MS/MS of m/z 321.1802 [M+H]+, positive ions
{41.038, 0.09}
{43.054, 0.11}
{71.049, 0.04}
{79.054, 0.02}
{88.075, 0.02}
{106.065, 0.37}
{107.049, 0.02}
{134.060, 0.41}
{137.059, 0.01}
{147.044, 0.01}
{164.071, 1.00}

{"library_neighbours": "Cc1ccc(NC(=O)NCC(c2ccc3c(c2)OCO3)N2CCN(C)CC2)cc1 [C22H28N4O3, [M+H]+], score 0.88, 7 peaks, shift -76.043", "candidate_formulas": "C12H25ClN6O2 (+0.5 ppm), C17H24N2O4 (-2.1 ppm), C10H24N8O2S (-4.3 ppm); 12 CHNOPSFCl formulas within 5 ppm", "formula": "C17H24N2O4", "smiles": "CC(C)C(=O)NCC(c1ccc2c(c1)OCO2)N1CCOCC1", "instrument": "Orbitrap ID-X", "collision_energy": "NCE 60%"}
